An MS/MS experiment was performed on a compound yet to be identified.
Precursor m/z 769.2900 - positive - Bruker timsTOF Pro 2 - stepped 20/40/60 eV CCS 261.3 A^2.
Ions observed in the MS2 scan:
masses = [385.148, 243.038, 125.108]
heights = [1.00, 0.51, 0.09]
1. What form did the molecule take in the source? [2M+H]+
2. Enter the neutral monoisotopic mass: 384.1409
3. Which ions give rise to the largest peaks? 385.148 C17H20F3N4O3+, 125.108 C7H13N2+
4. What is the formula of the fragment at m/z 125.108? C7H13N2+
5. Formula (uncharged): C17H19F3N4O3
6. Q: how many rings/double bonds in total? 9
7. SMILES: CNC(=O)C1(C)CCN(C(=O)c2ccc3c(c2)[nH]c(=O)n3CC(F)(F)F)C1
